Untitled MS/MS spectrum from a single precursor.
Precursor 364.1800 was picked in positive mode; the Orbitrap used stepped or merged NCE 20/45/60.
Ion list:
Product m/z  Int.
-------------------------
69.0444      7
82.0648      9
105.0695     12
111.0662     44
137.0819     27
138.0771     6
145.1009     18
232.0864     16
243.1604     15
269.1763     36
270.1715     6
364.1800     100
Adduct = [M+H]+
Neutral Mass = 363.1729
Precursor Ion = C17H26N5O2S+
Formula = C17H25N5O2S
Groups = aniline nitrogen; sulfonamide; benzene ring; pyrrolidine
Smiles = Cc1ccc(C2CCN(c3nnc(C(C)NS(C)(=O)=O)n3C)C2)cc1
Name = N-(1-{4-methyl-5-[3-(4-methylphenyl)pyrrolidin-1-yl]-4H-1,2,4-triazol-3-yl}ethyl)methanesulfonamide
